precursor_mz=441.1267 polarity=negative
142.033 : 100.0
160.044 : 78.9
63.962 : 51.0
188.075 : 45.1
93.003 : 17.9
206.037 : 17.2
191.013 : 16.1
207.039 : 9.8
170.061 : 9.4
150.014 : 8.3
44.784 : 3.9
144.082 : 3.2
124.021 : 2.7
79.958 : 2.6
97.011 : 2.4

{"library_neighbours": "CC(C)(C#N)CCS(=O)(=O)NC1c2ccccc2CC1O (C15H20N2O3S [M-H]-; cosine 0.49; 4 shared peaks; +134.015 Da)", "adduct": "[M+HCOO]-", "formula": "C19H25ClN2O3S", "fragments": "206.037 C11H9ClNO-, 188.075 C8H14NO2S-, 170.061 C11H8NO-, 160.044 C6H10NO2S-, 144.082 C10H10N-, 142.033 C6H8NOS-, 93.003 C2H5O2S-, 63.962 O2S-", "smiles": "O=C(NCC1(c2cccc(Cl)c2)CC1)N1CCCC2(CCS(=O)(=O)C2)C1", "instrument": "Bruker timsTOF Pro 2", "collision_energy": "60 eV", "ccs": "199.3"}
